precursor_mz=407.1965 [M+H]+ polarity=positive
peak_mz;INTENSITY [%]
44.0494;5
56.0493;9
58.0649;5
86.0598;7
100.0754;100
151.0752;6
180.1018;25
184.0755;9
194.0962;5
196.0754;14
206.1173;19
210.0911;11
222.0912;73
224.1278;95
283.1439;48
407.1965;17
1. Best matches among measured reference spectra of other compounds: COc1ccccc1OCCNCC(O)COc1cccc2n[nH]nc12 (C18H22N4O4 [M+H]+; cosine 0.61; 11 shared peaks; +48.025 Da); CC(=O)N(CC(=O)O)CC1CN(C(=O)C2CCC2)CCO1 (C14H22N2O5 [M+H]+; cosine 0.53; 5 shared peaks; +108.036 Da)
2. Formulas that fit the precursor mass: C24H26N2O4 (-0.1 ppm), C11H29Cl2FN10O (+1.3 ppm), C21H30ClF3O2 (+1.4 ppm), C22H31O5P (-4.2 ppm), C23H31ClO4 (-4.6 ppm); 56 CHNOPSFCl formulas within 5 ppm
3. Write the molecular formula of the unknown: C24H26N2O4
4. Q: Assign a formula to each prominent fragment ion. 224.1278 C12H18NO3+, 222.0912 C15H12NO+, 100.0754 C5H10NO+
5. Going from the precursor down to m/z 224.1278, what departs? C12H9NO
6. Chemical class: Indoles and derivatives / Carbazoles
7. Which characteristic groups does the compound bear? alcohol, methoxy, secondary amine, benzene ring, indole
8. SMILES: COc1ccccc1OCCNCC(O)COc1cccc2[nH]c3ccccc3c12
9. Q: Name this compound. carvedilol
10. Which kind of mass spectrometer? Orbitrap ID-X
11. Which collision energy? NCE 30%
